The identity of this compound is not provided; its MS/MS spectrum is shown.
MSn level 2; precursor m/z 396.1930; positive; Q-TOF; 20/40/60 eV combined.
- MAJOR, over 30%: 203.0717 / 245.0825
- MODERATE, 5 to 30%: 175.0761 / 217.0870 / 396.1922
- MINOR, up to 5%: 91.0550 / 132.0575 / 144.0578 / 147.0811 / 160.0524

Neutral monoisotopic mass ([M+H]+): 396.1930 - 1.0073 = 395.1857 Da
Got 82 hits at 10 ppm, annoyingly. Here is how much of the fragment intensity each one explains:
C19H26FN3O5 +0.2 ppm, 100%
C20H30NO5P -1.1 ppm, 100%
C16H27F2N3O6 -2.7 ppm, 100%
C22H25N3O4 +3.1 ppm, 100%
Fragment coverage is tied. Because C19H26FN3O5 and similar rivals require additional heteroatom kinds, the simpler C22H25N3O4 is chosen (+3.1 ppm; RDBE 12).
Fragment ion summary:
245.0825 C14H13O4+, loss of C8H13N3
217.0870 C13H13O3+, loss of C9H13N3O
203.0717 C12H11O3+, loss of C10H15N3O
175.0761 C11H11O2+, loss of C11H15N3O2
Putative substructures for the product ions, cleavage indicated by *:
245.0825 *C(=O)CCc1c(C)c2ccc(OC)cc2oc1=O
217.0870 *CCc1c(C)c2ccc(OC)cc2oc1=O
203.0717 *Cc1c(C)c2ccc(OC)cc2oc1=O
175.0761 *Cc1c(C)c2ccc(*)cc2oc1=O
Confirmed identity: 7-methoxy-4-methyl-3-{3-oxo-3-[2-(1H-pyrazol-4-yl)piperidin-1-yl]propyl}-2H-chromen-2-one, C22H25N3O4, c1(OC)ccc2c(C)c(CCC(=O)N3CCCCC3c3cn[nH]c3)c(=O)oc2c1
